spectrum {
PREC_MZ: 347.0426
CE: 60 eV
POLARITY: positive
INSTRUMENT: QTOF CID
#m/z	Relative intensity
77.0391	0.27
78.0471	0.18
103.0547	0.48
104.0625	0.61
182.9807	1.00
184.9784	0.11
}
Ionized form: [M+H]+
Based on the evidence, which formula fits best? C13H19BrN2O2S
Connectivity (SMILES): Cc1cccc(CN2CCC(S(N)(=O)=O)CC2)c1Br
